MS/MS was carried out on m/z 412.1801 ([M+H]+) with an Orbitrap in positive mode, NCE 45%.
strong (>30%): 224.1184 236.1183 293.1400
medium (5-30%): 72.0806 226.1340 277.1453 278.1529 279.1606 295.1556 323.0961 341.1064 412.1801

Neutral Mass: 411.1729
Precursor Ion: C21H26N5O2S+
Neutral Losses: C4H9N (pyrrolidine) to 341.1064
Formula: C21H25N5O2S
Rdbe: 12
Smiles: CCc1ccc(-c2ccc(-n3nc(C)c(S(=O)(=O)N4CCCC4)c3C)nn2)cc1
Name: 3-[3,5-DIMETHYL-4-(PYRROLIDINE-1-SULFONYL)-1H-PYRAZOL-1-YL]-6-(4-ETHYLPHENYL)PYRIDAZINE
